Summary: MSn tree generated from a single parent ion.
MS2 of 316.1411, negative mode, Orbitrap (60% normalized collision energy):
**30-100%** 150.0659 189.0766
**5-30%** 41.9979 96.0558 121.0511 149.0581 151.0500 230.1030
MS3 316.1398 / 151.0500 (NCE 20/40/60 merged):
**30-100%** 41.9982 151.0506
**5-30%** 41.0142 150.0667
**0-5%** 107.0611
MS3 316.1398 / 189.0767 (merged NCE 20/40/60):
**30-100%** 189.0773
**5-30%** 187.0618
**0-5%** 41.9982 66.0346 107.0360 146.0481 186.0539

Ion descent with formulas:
C15H18N5O3-, minus C6H9NO2 gives C9H9N4O-
Adduct	[M-H]-
Formula	C15H19N5O3
Smiles	CCOCC(=O)Nc1cc(C)nn1-c1nc(=O)c2c([nH]1)CCC2
